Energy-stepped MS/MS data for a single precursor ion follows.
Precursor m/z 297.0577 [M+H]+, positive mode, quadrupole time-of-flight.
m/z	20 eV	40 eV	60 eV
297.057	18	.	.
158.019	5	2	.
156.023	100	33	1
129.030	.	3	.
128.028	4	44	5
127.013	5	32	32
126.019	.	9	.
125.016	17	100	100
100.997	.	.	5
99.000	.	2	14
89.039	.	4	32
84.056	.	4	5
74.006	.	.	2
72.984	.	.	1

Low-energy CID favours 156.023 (C5H6N3OS+), whereas high-energy CID favours 125.016 (C7H6Cl+).
- Molecular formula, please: C12H13ClN4OS
- What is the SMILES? N(Cc1ccc(Cl)cc1)C(=O)CSc1nncn1C
